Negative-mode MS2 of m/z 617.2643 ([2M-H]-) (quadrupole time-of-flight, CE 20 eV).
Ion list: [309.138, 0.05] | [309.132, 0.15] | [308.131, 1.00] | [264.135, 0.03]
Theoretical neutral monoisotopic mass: 309.1365
What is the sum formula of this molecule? C19H19NO3
Proposed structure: CCC1c2ccccc2CCN1C(=O)c1cccc(C(=O)O)c1
